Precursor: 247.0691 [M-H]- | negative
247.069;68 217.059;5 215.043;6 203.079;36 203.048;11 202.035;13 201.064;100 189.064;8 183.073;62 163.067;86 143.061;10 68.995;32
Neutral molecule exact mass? 248.0773
Deduce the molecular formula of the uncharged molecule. C10H11F3N2O2
What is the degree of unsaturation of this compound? 5
Give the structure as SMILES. O=C(O)Cn1nc(C(F)(F)F)c2c1CCCC2
Instrument: Orbitrap ID-X
Collision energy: 20% (normalized)
